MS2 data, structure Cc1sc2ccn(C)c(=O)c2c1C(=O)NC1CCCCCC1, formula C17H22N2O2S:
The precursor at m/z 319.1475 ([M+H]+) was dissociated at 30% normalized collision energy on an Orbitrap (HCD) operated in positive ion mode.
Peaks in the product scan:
162.9736:5 205.0429:94[C10H9N2OS+] 206.0269:100[C10H8NO2S+] 223.0541:6[C10H11N2O2S+] 224.0377:35 319.1480:28[C17H23N2O2S+]
